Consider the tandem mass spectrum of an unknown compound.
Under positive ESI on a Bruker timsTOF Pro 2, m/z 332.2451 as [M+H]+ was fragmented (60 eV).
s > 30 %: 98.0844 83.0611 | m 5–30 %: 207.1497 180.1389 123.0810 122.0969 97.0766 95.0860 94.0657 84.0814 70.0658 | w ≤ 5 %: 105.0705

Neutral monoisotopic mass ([M+H]+): 332.2451 - 1.0073 = 331.2378 Da
Even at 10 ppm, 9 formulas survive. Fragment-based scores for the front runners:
C15H30FN5O2 -1.6 ppm, 90%
C18H29N5O +1.9 ppm, 100%
C16H34N3O2P -3.1 ppm, 90%
C18H29N5O accounts for the largest share of fragment intensity and is selected (+1.9 ppm, RDBE 7).
Assigned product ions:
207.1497 C12H19N2O+, loss of C6H11N3
122.0969 C8H12N+, loss of C10H18N4O
98.0844 C5H10N2+, loss of C13H20N3O
97.0766 C5H9N2+, loss of C13H21N3O
95.0860 C7H11+, loss of C11H19N5O
83.0611 C4H7N2+, loss of C14H23N3O
70.0658 C4H8N+, loss of C14H22N4O
All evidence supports C18H29N5O with the connectivity CN1CCN(CCCC2(C#N)CCOCC2)CC1c1nccn1C.
